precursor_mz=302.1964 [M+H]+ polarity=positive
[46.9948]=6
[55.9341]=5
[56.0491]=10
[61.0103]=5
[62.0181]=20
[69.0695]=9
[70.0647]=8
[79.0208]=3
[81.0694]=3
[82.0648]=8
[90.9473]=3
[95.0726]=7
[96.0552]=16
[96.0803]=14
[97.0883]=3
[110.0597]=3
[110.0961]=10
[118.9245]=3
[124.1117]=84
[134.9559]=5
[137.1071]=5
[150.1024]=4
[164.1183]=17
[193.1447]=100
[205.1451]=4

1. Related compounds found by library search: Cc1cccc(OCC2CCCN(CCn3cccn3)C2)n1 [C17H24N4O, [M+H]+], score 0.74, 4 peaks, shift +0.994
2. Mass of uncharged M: 301.1903
3. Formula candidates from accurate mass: C11H23F4N5 (+0.5 ppm), C15H27NO5 (+0.7 ppm), C16H31NS2 (-2.2 ppm), C16H23N5O (-3.8 ppm), C8H25ClFN9 (-4.7 ppm)
4. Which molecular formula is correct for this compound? C16H23N5O
5. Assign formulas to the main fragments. 193.1447 C10H17N4+; 164.1183 C9H14N3+; 124.1117 C8H14N+; 96.0803 C6H10N+; 96.0552 C4H6N3+
6. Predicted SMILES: Cc1cc(OCC2CCN(CCn3nccn3)CC2)ccn1
7. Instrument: Orbitrap ID-X
8. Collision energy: NCE 60%
